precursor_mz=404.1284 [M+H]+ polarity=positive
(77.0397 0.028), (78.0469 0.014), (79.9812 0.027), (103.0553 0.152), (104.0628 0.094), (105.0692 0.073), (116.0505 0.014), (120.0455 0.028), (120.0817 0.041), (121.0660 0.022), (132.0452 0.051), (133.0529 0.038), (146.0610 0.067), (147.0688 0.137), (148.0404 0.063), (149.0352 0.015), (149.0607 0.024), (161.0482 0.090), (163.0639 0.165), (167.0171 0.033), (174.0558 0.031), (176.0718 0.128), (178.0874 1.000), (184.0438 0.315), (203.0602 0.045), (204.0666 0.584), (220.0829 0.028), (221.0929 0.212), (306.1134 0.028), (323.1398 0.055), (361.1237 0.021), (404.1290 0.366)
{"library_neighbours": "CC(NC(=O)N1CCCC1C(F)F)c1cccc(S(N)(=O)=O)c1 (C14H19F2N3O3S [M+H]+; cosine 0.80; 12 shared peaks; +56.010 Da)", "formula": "C19H21N3O5S", "smiles": "O=S(N)(=O)c1cccc(C(C)NC(=O)c2cc3cc(OC)cc(OC)c3[nH]2)c1", "instrument": "Bruker timsTOF Pro 2", "collision_energy": "stepped 20/40/60 eV", "ccs": "202.6"}
